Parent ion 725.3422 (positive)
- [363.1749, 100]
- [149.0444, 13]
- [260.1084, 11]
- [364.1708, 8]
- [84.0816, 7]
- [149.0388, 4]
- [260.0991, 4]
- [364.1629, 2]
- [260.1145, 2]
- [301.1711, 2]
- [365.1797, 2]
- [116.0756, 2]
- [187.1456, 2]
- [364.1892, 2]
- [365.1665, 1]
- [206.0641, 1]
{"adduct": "[2M+H]+", "neutral_mass": "362.1664", "formula": "C19H26N2O3S", "smiles": "CCN(CC(=O)O)C1CCN(C(=O)C2SCCc3ccccc32)CC1", "name": "2-{[1-(3,4-dihydro-1H-2-benzothiopyran-1-carbonyl)piperidin-4-yl](ethyl)amino}acetic acid", "instrument": "Bruker timsTOF Pro 2", "collision_energy": "20/40/60 eV combined", "ccs": "264.4"}
